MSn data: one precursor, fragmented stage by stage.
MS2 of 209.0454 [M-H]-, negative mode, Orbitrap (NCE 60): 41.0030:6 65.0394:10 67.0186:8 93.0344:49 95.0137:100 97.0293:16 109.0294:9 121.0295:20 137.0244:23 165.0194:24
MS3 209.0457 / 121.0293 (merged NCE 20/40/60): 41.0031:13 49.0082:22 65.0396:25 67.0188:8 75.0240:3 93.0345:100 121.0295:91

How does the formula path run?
C10H9O5-, minus C3H4O3 gives C7H5O2-
1. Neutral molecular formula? C10H10O5
2. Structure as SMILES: CC1OC(=O)c2c(O)cc(O)cc2C1O
